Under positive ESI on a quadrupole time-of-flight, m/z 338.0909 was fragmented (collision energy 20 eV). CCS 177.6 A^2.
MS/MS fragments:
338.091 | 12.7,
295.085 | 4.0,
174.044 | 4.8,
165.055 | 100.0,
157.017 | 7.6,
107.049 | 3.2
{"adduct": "[M+H]+", "precursor_ion": "C15H17ClN3O4+", "fragments": "174.044 C6H9ClN3O+; 165.055 C9H9O3+; 157.017 C6H6ClN2O+; 107.049 C7H7O+", "formula": "C15H16ClN3O4", "rdbe": "9", "groups": "carboxylic acid; amide; benzene ring; pyrazole; aryl chloride", "smiles": "Cc1c(Cl)c(C(=O)NCc2cccc(OCC(=O)O)c2)nn1C"}
